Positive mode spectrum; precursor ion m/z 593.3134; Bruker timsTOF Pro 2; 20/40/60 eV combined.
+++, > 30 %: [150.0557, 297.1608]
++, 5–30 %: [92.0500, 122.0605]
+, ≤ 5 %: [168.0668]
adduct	[2M+H]+
formula	C18H20N2O2
smiles	COc1cc(C)cnc1C(=O)N1CCc2cc(C)c(C)cc21
